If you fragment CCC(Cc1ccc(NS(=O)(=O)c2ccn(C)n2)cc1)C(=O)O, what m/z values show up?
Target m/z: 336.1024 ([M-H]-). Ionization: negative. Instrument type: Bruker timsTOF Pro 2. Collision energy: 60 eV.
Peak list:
major (above 30% of base peak) at m/z 81.0460.
moderate (5-30%) at m/z 148.1132,146.0974,132.0809,131.0746,92.0502.
minor (below 5%) at m/z 131.0820,118.0666,65.0145.
CCS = 168.4
